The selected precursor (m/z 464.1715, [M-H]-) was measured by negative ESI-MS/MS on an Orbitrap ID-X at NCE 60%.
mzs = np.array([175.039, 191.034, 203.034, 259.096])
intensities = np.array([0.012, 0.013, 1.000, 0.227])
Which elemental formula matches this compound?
C26H27NO7
Annotated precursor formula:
C26H26NO7-
Classification:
Carboxylic acids and derivatives
Resolved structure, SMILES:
O=C(COc1cc2c(c3oc(=O)cc(C)c13)CCC(C)(C)O2)NC(Cc1ccccc1)C(=O)O
